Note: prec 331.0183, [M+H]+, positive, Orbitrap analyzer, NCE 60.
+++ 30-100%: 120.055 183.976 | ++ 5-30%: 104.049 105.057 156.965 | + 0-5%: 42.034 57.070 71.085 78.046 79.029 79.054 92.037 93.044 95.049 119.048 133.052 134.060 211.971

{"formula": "C14H11BrN4O", "smiles": "c1c(C)ccc(NC(=O)c2ccc3nccn3n2)c1Br", "name": "N-(2-bromo-4-methylphenyl)imidazo[1,2-b]pyridazine-6-carboxamide"}
